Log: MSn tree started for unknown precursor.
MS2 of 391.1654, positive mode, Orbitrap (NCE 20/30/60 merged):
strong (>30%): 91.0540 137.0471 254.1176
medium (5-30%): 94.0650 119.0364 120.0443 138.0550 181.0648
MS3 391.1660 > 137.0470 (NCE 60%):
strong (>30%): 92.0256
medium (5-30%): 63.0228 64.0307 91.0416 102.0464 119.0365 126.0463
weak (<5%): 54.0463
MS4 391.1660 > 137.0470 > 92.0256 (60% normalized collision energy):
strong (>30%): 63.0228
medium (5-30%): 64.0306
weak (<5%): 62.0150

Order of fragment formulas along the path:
C23H23N2O4+ -(C16H16NO2)-> C7H7NO2+ -(CH3NO)-> C6H4O+
adduct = [M+H]+
formula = C23H22N2O4
smiles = CCOc1cc(C=NNc2ccccc2C(=O)O)ccc1OCc1ccccc1
